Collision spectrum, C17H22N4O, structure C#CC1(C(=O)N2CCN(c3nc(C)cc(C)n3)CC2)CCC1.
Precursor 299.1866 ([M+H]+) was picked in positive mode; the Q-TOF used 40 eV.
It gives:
77.039 74 C6H5+
79.018 16 C5H3O+
79.055 7 C6H7+
122.061 62 C7H8NO+
124.087 17 C6H10N3+
136.087 6 C7H10N3+
150.103 100 C8H12N3+
159.092 6 C10H11N2+
176.118 13 C10H14N3+
177.117 5
187.087 8
191.129 18 C10H15N4+
212.119 6
219.125 7 C11H15N4O+
271.156 45 C15H19N4O+
Ion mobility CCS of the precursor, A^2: 172.5
